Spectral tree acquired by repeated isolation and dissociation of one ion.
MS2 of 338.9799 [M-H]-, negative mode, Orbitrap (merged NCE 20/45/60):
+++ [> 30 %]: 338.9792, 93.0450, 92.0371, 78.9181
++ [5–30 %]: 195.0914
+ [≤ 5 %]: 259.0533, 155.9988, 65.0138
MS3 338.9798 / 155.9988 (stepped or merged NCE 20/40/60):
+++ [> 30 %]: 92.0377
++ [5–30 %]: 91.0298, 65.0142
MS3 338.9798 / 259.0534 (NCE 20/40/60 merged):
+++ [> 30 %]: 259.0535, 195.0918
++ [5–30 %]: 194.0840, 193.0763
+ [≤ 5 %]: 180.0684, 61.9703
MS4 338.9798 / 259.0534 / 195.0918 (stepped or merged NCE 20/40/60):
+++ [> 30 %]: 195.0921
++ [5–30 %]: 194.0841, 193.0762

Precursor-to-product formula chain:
C13H12BrN2O2S-, minus C8H8Br gives C5H4N2O2S-
C13H12BrN2O2S-, minus BrH gives C13H11N2O2S-
Write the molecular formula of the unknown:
C13H13BrN2O2S
Candidate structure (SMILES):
Cc1cc(Br)c(S(=O)(=O)Nc2ccncc2)cc1C
